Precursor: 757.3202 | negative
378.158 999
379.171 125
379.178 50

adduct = [2M-H]-
neutral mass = 379.1644
formula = C20H21N5O3
fragments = 378.158 C20H20N5O3-
instrument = Bruker timsTOF Pro 2
collision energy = 20 eV
ccs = 265.3
